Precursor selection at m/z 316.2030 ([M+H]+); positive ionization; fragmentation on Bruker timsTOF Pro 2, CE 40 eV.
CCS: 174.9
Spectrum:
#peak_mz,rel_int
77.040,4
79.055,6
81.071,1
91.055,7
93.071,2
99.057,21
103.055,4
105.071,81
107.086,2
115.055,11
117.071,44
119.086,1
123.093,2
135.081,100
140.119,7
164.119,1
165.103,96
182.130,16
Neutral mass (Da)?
315.1947
Report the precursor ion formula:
C18H26N3O2+
Can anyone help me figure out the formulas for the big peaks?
165.103 C9H13N2O+, 135.081 C9H11O+, 117.071 C9H9+, 105.071 C8H9+, 99.057 C4H7N2O+
Do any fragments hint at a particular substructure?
91.055 = benzyl/tropylium, 77.040 = phenyl
Which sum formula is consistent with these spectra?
C18H25N3O2
Calculate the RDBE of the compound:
8
Molecular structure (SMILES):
Cc1nnc(CC2CCC(NC(C)c3cccc(CO)c3)C2)o1
State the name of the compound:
[3-(1-{[(1S,3R)-3-[(5-methyl-1,3,4-oxadiazol-2-yl)methyl]cyclopentyl]amino}ethyl)phenyl]methanol
